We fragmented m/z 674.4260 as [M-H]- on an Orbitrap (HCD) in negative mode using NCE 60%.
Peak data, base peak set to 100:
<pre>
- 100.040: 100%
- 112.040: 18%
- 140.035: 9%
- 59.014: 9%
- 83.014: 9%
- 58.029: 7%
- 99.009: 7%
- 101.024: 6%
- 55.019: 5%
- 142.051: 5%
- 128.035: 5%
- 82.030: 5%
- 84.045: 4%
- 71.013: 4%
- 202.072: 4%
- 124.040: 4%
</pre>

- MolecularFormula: C38H61NO9
- Any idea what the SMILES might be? CC(=O)NC1C(OC2CCC3(C)C(CCC4(C)C3CC=C3C5CC(C)(C)CCC5(C(=O)O)C(O)CC34C)C2(C)C)OC(CO)C(O)C1O
